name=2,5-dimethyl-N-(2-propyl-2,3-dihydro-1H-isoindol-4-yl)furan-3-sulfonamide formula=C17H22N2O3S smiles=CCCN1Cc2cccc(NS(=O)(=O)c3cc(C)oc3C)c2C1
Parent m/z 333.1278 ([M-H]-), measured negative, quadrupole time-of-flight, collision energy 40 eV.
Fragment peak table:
above 30% of base peak: 175.1241 [C11H15N2-]
5-30%: 94.0405 [C6H6O-] 95.0494 [C6H7O-] 331.1093 333.1268 [C17H21N2O3S-]
below 5%: 63.9620 [O2S-] 158.0029 [C6H6O3S-] 159.0130 [C6H7O3S-] 173.1073 [C11H13N2-] 289.0651 [C14H13N2O3S-]
Collision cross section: 195.9
